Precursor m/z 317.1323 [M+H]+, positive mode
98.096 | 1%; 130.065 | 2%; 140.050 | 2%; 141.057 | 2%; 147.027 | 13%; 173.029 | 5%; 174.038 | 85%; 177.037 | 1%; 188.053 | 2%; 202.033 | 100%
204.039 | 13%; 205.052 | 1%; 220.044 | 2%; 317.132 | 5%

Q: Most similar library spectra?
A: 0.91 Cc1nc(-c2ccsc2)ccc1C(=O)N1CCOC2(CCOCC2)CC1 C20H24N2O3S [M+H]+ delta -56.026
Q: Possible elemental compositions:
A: C17H20N2O2S (+1.5 ppm), C14H21FN2O3S (-2.1 ppm), C12H21ClN6S (+4.2 ppm), C14H18F2N2O4 (+4.9 ppm); 52 CHNOPSFCl formulas within 10 ppm
Q: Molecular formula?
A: C17H20N2O2S
Q: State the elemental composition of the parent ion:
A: C17H21N2O2S+
Q: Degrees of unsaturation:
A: 9
Q: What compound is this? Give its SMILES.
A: Cc1nc(-c2cccs2)ccc1C(=O)N(C)CC(O)C1CC1
Q: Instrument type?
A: Bruker timsTOF Pro 2
Q: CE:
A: 40 eV
Q: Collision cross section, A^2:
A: 178.5
